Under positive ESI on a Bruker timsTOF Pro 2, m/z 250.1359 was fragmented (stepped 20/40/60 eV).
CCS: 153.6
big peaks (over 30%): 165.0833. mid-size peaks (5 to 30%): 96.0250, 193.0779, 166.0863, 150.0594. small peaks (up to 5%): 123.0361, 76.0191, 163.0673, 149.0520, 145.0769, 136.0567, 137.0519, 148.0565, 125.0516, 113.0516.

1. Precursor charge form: [M+H]+
2. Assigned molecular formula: C13H16FN3O
3. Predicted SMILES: C(=O)(NC1CC1)C1CCCN1c1ncccc1F
4. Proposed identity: N-cyclopropyl-1-(3-fluoropyridin-2-yl)pyrrolidine-2-carboxamide
